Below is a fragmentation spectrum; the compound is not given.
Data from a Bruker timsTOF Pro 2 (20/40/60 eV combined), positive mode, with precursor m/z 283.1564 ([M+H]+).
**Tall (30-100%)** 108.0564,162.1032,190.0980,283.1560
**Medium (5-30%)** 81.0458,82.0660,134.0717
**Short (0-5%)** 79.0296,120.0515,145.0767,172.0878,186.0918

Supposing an [M+H]+ ion, M works out to 283.1564 - 1.0073 = 282.1491 Da.
Elemental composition C16H18N4O (+3.8 ppm, RDBE 10), picked from 20 formulas within 10 ppm.
Assign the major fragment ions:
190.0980 C10H12N3O+, loss of C6H7N
162.1032 C9H12N3+, loss of C7H7NO
134.0717 C7H8N3+, loss of C9H11NO
108.0564 C5H6N3+, loss of C11H13NO
82.0660 C5H8N+, loss of C11H11N3O
Substructures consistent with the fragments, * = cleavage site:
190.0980 *C(=O)C1CCN(c2cnccn2)CC1
162.1032 *C1CCN(c2cnccn2)CC1
82.0660 *C1CCN(*)CC1
Verdict: O=C(Nc1ccccc1)C1CCN(c2cnccn2)CC1 (formula C16H18N4O).
